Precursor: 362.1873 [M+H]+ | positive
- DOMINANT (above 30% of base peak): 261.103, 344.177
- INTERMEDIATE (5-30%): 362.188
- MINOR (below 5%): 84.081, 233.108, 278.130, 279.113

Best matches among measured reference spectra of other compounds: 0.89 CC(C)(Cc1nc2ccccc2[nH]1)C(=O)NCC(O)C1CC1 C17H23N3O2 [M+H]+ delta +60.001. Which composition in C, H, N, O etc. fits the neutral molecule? C22H23N3O2. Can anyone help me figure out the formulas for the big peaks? 344.177 C22H22N3O+, 261.103 C17H13N2O+, 84.081 C5H10N+. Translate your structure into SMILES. Cc1ccccc1-c1nn(-c2ccccc2)cc1C(=O)NCC1(CO)CC1. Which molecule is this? N-{[1-(hydroxymethyl)cyclopropyl]methyl}-3-(2-methylphenyl)-1-phenyl-1H-pyrazole-4-carboxamide. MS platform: Bruker timsTOF Pro 2. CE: 20 eV. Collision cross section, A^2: 191.5.
